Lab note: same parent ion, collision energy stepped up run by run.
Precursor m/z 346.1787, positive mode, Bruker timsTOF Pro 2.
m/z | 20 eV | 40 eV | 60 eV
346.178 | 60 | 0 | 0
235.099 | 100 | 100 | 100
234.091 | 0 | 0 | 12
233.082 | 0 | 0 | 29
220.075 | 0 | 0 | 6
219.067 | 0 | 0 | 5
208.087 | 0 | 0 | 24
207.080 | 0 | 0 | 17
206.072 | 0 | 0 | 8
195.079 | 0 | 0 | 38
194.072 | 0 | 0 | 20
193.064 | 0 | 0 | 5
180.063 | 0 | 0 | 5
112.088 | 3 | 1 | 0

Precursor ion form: [M+H]+. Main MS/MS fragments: 235.099 C14H11N4+, 234.091 C14H10N4+, 233.082 C14H9N4+, 208.087 C13H10N3+, 207.080 C13H9N3+, 195.079 C12H9N3+, 194.072 C12H8N3+. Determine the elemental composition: C19H19N7. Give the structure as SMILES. CCn1cnnc1CCNc1cc(C)c(C#N)c2nc3ccccc3n12.
